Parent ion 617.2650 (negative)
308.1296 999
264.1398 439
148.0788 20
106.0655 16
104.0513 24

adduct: [2M-H]-
formula: C19H19NO3
precursor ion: C38H37N2O6-
fragments: 308.1296 C19H18NO3-, 264.1398 C18H18NO-
smiles: O=C(CC1CCc2ccccc21)NCc1cccc(C(=O)O)c1
instrument: Bruker timsTOF Pro 2
collision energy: 20/40/60 eV combined
ccs: 246.2
